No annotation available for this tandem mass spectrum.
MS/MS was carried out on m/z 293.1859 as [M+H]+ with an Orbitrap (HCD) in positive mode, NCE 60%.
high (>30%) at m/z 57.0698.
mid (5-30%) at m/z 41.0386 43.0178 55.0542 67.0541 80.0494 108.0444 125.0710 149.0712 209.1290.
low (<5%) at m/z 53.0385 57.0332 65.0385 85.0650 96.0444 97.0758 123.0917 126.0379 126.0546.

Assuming [M+H]+, subtracting the adduct gives 293.1859 - 1.0073 = 292.1786 Da for the neutral.
How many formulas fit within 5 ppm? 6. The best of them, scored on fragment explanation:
C16H24N2O3 -0.2 ppm, 99%
C9H24N8OS -2.6 ppm, 84%
C10H25N6O2P +3.3 ppm, 84%
C16H24N2O3 (-0.2 ppm, RDBE 6) gives the best fit to the product ions.
My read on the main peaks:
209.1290 C11H17N2O2+, loss of C5H8O
149.0712 C8H9N2O+, loss of C8H16O2
125.0710 C6H9N2O+, loss of C10H16O2
108.0444 C6H6NO+, loss of C10H19NO2
80.0494 C5H6N+, loss of C11H19NO3
67.0541 C5H7+, loss of C11H18N2O3
57.0698 C4H9+, loss of C12H16N2O3; butyl cation
55.0542 C4H7+, loss of C12H18N2O3
43.0178 C2H3O+, loss of C14H22N2O2
Parts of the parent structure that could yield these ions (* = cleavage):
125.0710 *NCc1ccnc(O*)c1
108.0444 *Cc1ccnc(O*)c1
80.0494 *c1ccnc(*)c1
57.0698 *C(C)(C)C
In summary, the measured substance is CC(C)(C)C(=O)NCc1ccnc(OC2CCOCC2)c1, of composition C16H24N2O3.
